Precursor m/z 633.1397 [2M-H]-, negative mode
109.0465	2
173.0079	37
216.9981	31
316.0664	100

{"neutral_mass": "317.0733", "formula": "C13H16FNO5S", "precursor_ion": "C26H31F2N2O10S2-", "fragments": "316.0664 C13H15FNO5S-, 216.9981 C8H6FO4S-, 173.0079 C7H6FO2S-", "groups": "carboxylic acid; alcohol; sulfonamide; benzene ring; aryl fluoride", "name": "3-[(3-ethyl-3-hydroxyazetidin-1-yl)sulfonyl]-5-fluoro-4-methylbenzoic acid", "smiles": "CCC1(O)CN(S(=O)(=O)c2cc(C(=O)O)cc(F)c2C)C1", "instrument": "Bruker timsTOF Pro 2", "collision_energy": "40 eV", "ccs": "233.4"}
